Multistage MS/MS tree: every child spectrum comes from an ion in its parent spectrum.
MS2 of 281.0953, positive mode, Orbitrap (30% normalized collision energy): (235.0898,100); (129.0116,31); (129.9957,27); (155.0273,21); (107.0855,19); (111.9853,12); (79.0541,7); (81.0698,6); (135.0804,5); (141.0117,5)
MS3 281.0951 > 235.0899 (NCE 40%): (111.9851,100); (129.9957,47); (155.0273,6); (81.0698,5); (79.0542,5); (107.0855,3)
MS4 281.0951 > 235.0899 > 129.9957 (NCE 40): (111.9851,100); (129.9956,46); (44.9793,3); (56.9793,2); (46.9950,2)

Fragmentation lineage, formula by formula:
C13H17N2O3S+ -(CH2O2)-> C12H15N2OS+
What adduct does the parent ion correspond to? [M+H]+
Formula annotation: C13H16N2O3S
Output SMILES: O=C(O)C1CC2CCCCC2N1C(=O)c1cscn1
What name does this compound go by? 1-(1,3-thiazole-4-carbonyl)-octahydro-1H-indole-2-carboxylic acid
